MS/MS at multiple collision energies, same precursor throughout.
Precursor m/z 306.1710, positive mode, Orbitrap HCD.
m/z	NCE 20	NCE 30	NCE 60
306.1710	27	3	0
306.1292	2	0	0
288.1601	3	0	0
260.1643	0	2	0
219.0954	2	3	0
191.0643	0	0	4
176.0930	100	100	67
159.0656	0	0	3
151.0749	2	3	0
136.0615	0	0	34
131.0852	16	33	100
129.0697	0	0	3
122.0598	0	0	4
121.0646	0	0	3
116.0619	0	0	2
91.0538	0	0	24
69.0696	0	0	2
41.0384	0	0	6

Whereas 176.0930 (C8H10N5+) is the most intense fragment under gentle conditions, 131.0852 (C10H11+) prevails under harsh ones.
{"adduct": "[M+H]+", "formula": "C18H19N5", "smiles": "c1ccc2c(c1)CCCC2Nc1ncnc2c1ncn2C1CC1", "name": "9-cyclopropyl-N-(1,2,3,4-tetrahydronaphthalen-1-yl)-9H-purin-6-amine"}
